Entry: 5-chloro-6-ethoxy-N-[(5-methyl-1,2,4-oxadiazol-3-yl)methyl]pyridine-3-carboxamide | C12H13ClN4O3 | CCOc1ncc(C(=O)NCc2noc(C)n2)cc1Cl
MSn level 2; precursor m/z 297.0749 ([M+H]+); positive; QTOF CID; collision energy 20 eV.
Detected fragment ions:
strong (>30%): 155.985 [C6H3ClNO2+] 184.016 [C8H7ClNO2+]
medium (5-30%): 269.044 [C10H10ClN4O3+]
Ion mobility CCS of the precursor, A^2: 170.3
